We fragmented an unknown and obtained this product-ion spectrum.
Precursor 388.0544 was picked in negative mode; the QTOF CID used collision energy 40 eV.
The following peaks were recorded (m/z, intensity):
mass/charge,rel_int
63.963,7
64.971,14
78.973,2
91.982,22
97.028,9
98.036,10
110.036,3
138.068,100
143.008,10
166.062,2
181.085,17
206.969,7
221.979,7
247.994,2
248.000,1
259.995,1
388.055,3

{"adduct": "[M-H]-", "neutral_mass": "389.0612", "precursor_ion": "C15H16ClFN3O4S-", "fragments": "221.979 C7H6ClFNO2S-, 138.068 C6H8N3O-, 91.982 CH2NO2S-, 64.971 HO2S-, 63.963 O2S-", "formula": "C15H17ClFN3O4S", "smiles": "o1nc(C)nc1C1CCC(CNS(=O)(=O)Cc2ccc(F)c(Cl)c2)O1", "name": "1-(3-chloro-4-fluorophenyl)-N-{[(2R,5S)-5-(3-methyl-1,2,4-oxadiazol-5-yl)oxolan-2-yl]methyl}methanesulfonamide"}
